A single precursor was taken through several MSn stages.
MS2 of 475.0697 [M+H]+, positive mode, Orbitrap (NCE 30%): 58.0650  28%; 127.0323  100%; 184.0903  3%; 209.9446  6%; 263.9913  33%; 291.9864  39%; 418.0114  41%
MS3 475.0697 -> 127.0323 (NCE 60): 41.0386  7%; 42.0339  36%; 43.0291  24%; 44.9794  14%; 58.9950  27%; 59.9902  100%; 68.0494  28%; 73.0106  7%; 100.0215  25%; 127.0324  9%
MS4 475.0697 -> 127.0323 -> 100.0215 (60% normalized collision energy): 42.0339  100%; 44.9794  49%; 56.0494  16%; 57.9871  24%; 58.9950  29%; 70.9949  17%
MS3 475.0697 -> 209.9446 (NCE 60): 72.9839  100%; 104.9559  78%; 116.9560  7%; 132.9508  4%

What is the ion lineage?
C18H24ClN4O3S3+ -(C13H17ClN2O3S2)-> C5H7N2S+ -(CHN)-> C4H6NS+
C18H24ClN4O3S3+ -(C13H19N3OS)-> C5H5ClNO2S2+
Formula	C18H23ClN4O3S3
Class	Piperidinecarboxylic acids and derivatives
Smiles	CCN1CCc2nc(NC(=O)C3CCN(S(=O)(=O)c4ccc(Cl)s4)CC3)sc2C1
